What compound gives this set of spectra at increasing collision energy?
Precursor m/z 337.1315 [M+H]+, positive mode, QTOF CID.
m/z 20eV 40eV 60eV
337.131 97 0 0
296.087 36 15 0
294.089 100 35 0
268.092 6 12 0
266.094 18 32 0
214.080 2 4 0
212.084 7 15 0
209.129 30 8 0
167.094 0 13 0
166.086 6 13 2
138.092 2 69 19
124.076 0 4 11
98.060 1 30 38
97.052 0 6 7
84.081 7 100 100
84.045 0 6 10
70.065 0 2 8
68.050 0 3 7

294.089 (C15H17ClNO3+) rules the low-energy spectrum, and 84.081 (C5H10N+) rules the high-energy one.
Which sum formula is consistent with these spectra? C17H21ClN2O3. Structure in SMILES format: Clc1ccccc1OC1CCN(C(=O)C2CC(=O)N(C)C2)CC1.
